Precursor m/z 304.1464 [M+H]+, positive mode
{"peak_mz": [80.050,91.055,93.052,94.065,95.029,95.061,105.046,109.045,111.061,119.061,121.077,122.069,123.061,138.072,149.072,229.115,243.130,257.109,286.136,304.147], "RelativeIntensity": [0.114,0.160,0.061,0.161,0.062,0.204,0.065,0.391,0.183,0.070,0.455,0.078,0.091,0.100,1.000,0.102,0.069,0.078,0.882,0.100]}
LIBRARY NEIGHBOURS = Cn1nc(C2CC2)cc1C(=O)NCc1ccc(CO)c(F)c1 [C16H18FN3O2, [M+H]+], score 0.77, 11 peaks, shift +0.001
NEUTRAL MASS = 303.1383
CANDIDATE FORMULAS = C16H18FN3O2 (+2.7 ppm), C8H23ClFN7S (-5.6 ppm), C11H21N5O3S (+8.6 ppm), C11H16F3N7 (-9.3 ppm); 27 CHNOPSFCl formulas within 10 ppm
FORMULA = C16H18FN3O2
PRECURSOR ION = C16H19FN3O2+
NEUTRAL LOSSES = H2O (water) to 286.136
GROUPS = amide, alcohol, benzene ring, pyrazole, aryl fluoride
SMILES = Cn1cc(C2CC2C(=O)NCc2ccc(CO)c(F)c2)cn1
INSTRUMENT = Bruker timsTOF Pro 2
COLLISION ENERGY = stepped 20/40/60 eV
CCS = 163.6
